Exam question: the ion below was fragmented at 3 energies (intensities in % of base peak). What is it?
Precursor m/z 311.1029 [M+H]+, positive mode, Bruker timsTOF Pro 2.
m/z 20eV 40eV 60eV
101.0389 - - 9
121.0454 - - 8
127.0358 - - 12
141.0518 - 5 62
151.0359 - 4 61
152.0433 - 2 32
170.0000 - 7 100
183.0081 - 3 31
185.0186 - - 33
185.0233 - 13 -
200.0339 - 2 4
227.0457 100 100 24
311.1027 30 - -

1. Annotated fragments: 227.0457 C10H9F2N2S+
2. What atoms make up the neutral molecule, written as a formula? C15H16F2N2OS
3. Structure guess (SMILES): CCC(C)C(=O)Nc1nc(-c2ccc(F)c(F)c2)c(C)s1
